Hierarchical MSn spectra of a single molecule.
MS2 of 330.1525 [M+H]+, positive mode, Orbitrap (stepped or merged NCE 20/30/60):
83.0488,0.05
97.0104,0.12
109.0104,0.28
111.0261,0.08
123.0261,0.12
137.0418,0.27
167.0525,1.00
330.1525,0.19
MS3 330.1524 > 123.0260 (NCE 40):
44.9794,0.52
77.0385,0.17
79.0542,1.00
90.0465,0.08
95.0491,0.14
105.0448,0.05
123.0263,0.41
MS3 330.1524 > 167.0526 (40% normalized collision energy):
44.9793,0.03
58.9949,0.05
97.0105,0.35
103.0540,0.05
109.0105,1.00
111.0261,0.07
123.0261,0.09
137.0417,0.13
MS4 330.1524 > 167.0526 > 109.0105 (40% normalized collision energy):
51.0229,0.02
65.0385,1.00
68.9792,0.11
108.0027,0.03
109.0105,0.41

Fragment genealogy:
C19H24NO2S+ -(C12H17NO2)-> C7H7S+
C19H24NO2S+ -(C10H13NO)-> C9H11OS+ -(C3H6O)-> C6H5S+
1. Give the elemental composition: C19H23NO2S
2. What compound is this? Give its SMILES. Cc1cc(C)c(NC(=O)C2(c3cccs3)CCOCC2)c(C)c1
